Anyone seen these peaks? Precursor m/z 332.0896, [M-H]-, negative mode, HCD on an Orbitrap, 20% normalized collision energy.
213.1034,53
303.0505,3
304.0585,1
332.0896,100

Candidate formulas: C16H19N3OS2 (-0.2 ppm), C14H20ClNO6 (-3.1 ppm), C10H16ClF4N5O (-3.2 ppm); 36 CHNOPSFCl formulas within 5 ppm. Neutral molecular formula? C16H19N3OS2. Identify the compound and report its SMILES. CCSc1nnc(NC(=O)C2(c3ccccc3)CCCC2)s1.
